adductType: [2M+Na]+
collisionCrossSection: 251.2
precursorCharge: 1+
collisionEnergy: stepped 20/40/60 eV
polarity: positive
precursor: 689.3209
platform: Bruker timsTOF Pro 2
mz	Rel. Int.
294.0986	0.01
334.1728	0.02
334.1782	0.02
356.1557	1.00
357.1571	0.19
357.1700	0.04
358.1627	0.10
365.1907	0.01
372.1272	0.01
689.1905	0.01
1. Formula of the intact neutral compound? C18H21F2N3O
